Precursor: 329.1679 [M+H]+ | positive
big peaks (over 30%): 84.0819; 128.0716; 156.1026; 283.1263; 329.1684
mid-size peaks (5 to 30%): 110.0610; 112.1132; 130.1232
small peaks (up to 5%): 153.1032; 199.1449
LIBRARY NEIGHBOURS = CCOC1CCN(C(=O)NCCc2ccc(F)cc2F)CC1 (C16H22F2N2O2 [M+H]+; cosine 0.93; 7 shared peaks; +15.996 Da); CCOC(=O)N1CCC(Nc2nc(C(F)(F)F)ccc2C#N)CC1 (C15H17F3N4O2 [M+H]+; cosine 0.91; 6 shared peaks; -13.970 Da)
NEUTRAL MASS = 328.1598
FORMULA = C16H22F2N2O3
FRAGMENTS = 283.1263 C14H17F2N2O2+; 199.1449 C10H19N2O2+; 156.1026 C8H14NO2+; 130.1232 C7H16NO+; 128.0716 C6H10NO2+; 112.1132 C7H14N+; 84.0819 C5H10N+
NEUTRAL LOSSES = C2H6O (ethanol) to 283.1263
GROUPS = urea, benzene ring, piperidine, aryl fluoride
SMILES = CCOC1CCN(C(=O)NCCOc2ccc(F)c(F)c2)CC1
INSTRUMENT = Bruker timsTOF Pro 2
COLLISION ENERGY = 20 eV
CCS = 181.5
